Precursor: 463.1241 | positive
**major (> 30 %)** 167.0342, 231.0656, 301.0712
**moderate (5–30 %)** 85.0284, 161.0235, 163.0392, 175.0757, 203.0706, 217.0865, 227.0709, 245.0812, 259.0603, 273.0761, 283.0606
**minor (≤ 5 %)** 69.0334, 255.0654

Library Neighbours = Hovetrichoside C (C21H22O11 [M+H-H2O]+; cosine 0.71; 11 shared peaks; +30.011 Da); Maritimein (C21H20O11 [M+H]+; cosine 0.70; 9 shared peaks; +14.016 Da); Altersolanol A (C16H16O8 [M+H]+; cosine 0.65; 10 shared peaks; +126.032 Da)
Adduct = [M+H]+
Candidate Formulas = C22H22O11 (+1.3 ppm), C17H27N4O5PS2 (+1.7 ppm), C17H31ClO8S2 (+4.2 ppm), C20H28Cl2N2O4S (+4.6 ppm), C21H25F3O4S2 (+4.7 ppm); 186 CHNOPSFCl formulas within 5 ppm
Formula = C22H22O11
Precursor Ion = C22H23O11+
Fragments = 301.0712 C16H13O6+, 259.0603 C14H11O5+, 167.0342 C8H7O4+, 161.0235 C9H5O3+, 85.0284 C4H5O2+
Class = Isoflavonoids / O-methylated isoflavonoids
Smiles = C(O)C1OC(Oc2cc(O)ccc2-c2coc3cc(OC)cc(O)c3c2=O)C(O)C(O)C1O
Instrument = Orbitrap ID-X
Collision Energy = 60% (normalized)
